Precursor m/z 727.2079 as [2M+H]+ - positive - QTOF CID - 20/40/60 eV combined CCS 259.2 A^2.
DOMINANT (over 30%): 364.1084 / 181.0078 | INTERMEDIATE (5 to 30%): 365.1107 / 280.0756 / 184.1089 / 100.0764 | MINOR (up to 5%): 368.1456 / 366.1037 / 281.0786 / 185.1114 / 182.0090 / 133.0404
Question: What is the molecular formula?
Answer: C15H17N5O4S
Question: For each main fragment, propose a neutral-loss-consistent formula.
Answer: 133.0404 C7H5N2O+; 100.0764 C5H10NO+
Question: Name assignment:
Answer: 5-[(2R,4S)-4-methoxy-1-{1H-pyrrolo[2,3-b]pyridine-3-sulfonyl}pyrrolidin-2-yl]-3-methyl-1,2,4-oxadiazole
Question: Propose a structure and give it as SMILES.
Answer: COC1CC(c2nc(C)no2)N(S(=O)(=O)c2c[nH]c3ncccc23)C1
